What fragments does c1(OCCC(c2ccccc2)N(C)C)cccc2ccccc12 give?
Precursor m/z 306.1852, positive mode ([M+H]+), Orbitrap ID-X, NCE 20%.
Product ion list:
46.0651 21 C2H8N+
117.0697 24 C9H9+
157.0646 24 C11H9O+
183.0804 59 C13H11O+
233.0959 4
261.1270 100 C19H17O+
306.1848 7 C21H24NO+
